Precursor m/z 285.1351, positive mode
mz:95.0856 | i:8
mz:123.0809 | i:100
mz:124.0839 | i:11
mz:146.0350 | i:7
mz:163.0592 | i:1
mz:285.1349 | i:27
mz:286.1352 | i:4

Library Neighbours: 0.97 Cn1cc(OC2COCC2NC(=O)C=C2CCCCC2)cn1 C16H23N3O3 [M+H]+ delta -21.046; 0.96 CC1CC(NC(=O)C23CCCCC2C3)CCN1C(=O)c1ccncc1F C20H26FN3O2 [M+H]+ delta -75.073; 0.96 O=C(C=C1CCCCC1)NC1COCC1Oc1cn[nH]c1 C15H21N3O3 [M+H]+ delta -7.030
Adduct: [M+H-H2O]+
Formula: C15H18N4O3
Fragments: 146.0350 C7H4N3O+; 123.0809 C8H11O+; 95.0856 C7H11+
Smiles: CC1(NC(=O)c2ccc3[nH]nnc3c2)CCCCC1C(=O)O
Instrument: Bruker timsTOF Pro 2
Collision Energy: 20 eV
Ccs: 168.7
